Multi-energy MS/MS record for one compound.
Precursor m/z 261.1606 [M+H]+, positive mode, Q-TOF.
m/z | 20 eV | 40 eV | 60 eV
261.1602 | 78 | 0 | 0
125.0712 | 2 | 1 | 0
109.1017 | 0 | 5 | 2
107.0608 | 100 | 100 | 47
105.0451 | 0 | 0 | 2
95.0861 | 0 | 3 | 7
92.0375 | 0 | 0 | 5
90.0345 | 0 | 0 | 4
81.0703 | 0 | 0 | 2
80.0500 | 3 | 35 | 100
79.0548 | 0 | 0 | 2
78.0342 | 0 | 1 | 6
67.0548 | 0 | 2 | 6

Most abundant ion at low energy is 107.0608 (C6H7N2+); at high energy it is 80.0500 (C5H6N+).
{"formula": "C15H20N2O2", "smiles": "O=C(CC1CC2CCC1C2)Nc1ncccc1CO"}
